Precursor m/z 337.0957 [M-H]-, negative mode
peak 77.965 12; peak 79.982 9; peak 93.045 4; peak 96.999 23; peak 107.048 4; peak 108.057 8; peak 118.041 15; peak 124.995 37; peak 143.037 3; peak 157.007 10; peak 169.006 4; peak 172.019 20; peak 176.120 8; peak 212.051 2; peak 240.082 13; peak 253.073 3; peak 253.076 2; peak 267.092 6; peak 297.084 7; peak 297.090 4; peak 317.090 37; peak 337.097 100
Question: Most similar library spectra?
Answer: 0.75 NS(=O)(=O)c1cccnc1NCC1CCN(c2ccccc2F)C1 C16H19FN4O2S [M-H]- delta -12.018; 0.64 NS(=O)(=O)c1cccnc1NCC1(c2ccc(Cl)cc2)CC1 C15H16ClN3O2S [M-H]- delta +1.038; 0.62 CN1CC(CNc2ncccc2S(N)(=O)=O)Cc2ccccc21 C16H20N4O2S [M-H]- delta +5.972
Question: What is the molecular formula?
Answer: C12H17F3N4O2S
Question: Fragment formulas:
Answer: 317.090 C12H15F2N4O2S-, 240.082 C10H14N3O2S-, 172.019 C5H6N3O2S-, 96.999 C4H3NS-, 77.965 NO2S-
Question: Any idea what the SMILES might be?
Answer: O=S(N)(=O)c1cccnc1NCC1CCN(CC(F)(F)F)C1
Question: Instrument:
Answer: Bruker timsTOF Pro 2
Question: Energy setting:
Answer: 40 eV
Question: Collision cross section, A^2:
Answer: 169.9
